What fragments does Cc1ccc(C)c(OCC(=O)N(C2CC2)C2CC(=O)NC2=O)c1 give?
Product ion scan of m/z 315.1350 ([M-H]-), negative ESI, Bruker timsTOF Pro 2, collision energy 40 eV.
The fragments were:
98.0248:7 110.0251:3 121.0661:100 123.0203:4 125.0356:9 151.0516:22 153.0676:28
CCS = 177.3
